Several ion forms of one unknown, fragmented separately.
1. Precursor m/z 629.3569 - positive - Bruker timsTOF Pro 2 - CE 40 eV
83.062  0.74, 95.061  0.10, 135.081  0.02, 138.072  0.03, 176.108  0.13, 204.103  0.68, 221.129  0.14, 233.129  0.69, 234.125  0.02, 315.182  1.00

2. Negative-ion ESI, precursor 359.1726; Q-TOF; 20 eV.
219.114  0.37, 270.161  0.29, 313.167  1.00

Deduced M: 314.1748 from 629.3569 as [2M+H]+; 314.1744 from 359.1726 as [M+HCOO]-.
{"formula": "C17H22N4O2", "fragments": "from the [2M+H]+ precursor, 315.182 C17H23N4O2+; 233.129 C13H17N2O2+; 221.129 C12H17N2O2+; 204.103 C12H14NO2+; 83.062 C4H7N2+", "name": "4-(4-hydroxyphenyl)-N-[(3-methyl-1H-pyrazol-4-yl)methyl]piperidine-1-carboxamide", "smiles": "Cc1n[nH]cc1CNC(=O)N1CCC(c2ccc(O)cc2)CC1"}
